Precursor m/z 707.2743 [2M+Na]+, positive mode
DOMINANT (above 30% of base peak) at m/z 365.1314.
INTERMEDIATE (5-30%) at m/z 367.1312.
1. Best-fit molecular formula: C16H23FN2O3S
2. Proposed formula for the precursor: C32H46F2N4NaO6S2+
3. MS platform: Bruker timsTOF Pro 2
4. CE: 40 eV
5. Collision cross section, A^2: 256.2
